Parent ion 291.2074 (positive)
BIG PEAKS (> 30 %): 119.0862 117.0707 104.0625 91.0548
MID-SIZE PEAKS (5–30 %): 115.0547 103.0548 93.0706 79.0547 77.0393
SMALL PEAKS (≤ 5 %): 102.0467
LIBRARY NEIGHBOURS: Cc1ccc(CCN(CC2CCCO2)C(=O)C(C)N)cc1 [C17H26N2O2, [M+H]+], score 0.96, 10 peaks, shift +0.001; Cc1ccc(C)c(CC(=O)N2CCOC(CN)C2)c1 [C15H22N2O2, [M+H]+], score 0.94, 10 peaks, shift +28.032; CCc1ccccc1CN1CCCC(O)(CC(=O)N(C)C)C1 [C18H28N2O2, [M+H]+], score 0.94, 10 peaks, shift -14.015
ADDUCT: [M+H]+
NEUTRAL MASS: 290.1994
CANDIDATE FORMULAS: C14H27FN2O3 (-1.5 ppm), C17H26N2O2 (+2.4 ppm), C15H31O3P (-3.3 ppm), C16H31ClO2 (-3.9 ppm), C14H30N2O2S (-9.2 ppm); 8 CHNOPSFCl formulas within 10 ppm
FORMULA: C17H26N2O2
SMILES: C(c1ccc(CC)cc1)N1CCC(N(C)CC(=O)O)CC1
INSTRUMENT: Bruker timsTOF Pro 2
COLLISION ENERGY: 60 eV
CCS: 167.7
